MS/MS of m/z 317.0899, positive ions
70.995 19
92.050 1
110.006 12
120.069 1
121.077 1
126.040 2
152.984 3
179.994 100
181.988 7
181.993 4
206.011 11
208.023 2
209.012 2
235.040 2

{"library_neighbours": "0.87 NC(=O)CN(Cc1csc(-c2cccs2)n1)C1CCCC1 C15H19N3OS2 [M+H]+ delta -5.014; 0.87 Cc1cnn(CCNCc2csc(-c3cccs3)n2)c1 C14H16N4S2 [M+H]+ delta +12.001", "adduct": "[M+H]+", "formula": "C15H16N4S2", "fragments": "206.011 C10H8NS2+; 179.994 C8H6NS2+; 110.006 C5H4NS+", "smiles": "Cc1cnn(C2CN(Cc3csc(-c4cccs4)n3)C2)c1", "instrument": "Bruker timsTOF Pro 2", "collision_energy": "40 eV", "ccs": "174.8"}
